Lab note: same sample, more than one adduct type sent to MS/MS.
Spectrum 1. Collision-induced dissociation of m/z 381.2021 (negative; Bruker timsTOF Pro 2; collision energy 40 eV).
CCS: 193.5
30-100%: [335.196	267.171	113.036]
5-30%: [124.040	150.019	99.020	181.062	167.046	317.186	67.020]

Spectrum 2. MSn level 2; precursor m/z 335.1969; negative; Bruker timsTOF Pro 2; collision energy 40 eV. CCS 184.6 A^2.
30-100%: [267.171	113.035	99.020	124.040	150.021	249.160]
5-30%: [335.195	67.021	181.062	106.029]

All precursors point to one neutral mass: 336.2039 from 381.2021 as [M+HCOO]-, 336.2042 from 335.1969 as [M-H]-.
formula: C18H28N2O4
fragments: from the [M-H]- precursor, 267.171 C14H23N2O3-, 150.021 C7H4NO3-, 124.040 C6H6NO2-, 113.035 C4H5N2O2-, 99.020 C3H3N2O2-
smiles: CC(C)(C)C1CCC(O)(CNC(=O)CNC(=O)c2ccoc2)CC1
